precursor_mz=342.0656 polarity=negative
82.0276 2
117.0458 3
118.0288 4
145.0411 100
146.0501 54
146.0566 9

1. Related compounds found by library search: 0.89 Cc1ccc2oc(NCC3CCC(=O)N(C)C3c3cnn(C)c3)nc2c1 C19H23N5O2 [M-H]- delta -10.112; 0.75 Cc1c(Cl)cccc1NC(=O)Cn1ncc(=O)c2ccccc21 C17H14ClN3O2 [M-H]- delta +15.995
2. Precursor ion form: [M-H]-
3. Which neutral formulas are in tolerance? C17H14ClN3O3 (+1.5 ppm), C13H18ClF3NO2P (+3.8 ppm), C10H16F2N3O6P (-4.7 ppm), C12H11F6N3O2 (-7.8 ppm), C21H14NO2P (-9.7 ppm); 94 CHNOPSFCl formulas within 10 ppm
4. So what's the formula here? C17H14ClN3O3
5. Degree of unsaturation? 12
6. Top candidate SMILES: COc1ccc(NC(=O)c2cc(-c3cccc(Cl)c3)no2)c(C)n1
7. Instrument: Bruker timsTOF Pro 2
8. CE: 60 eV
9. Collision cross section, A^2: 186.8
